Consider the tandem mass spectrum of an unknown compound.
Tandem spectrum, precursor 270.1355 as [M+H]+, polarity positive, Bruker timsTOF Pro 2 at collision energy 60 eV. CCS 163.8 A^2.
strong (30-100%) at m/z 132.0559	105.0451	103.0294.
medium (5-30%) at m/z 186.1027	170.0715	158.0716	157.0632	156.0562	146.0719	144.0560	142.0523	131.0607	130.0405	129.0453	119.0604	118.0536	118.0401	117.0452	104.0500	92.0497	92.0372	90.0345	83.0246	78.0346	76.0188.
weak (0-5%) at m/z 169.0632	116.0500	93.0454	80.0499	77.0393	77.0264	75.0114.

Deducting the [M+H]+ adduct from the precursor gives 270.1355 - 1.0073 = 269.1282 Da.
A 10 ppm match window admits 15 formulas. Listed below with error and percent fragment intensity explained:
C14H15N5O +2.1 ppm, 100%
C11H16FN5O2 -2.2 ppm, 72%
C12H20N3O2P -4.1 ppm, 72%
Fragment-based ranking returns C14H15N5O; error = +2.1 ppm, RDBE = 10.
Going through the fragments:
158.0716 C9H8N3+, loss of C5H8N2O
156.0562 C9H6N3+, loss of C5H10N2O
144.0560 C8H6N3+, loss of C6H10N2O
132.0559 C7H6N3+, loss of C7H10N2O
130.0405 C7H4N3+, loss of C7H12N2O
105.0451 C6H5N2+, loss of C8H11N3O
103.0294 C6H3N2+, loss of C8H13N3O
83.0246 C3H3N2O+, loss of C11H13N3
76.0188 C5H2N+, loss of C9H14N4O
So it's Cc1noc(C2CCCN(c3ccc(C#N)nc3)C2)n1, which fits C14H15N5O.
